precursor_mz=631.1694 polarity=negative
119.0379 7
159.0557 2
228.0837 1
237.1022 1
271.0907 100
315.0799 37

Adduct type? [2M-H]-. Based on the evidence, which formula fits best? C16H16N2O3S. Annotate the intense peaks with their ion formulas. 271.0907 C15H15N2OS-. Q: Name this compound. 3-{[1-(1,3-thiazol-2-yl)cyclopentyl]carbamoyl}benzoic acid. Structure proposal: O=C(O)c1cccc(C(=O)NC2(c3nccs3)CCCC2)c1. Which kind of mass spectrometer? Bruker timsTOF Pro 2. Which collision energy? 60 eV. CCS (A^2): 246.8.
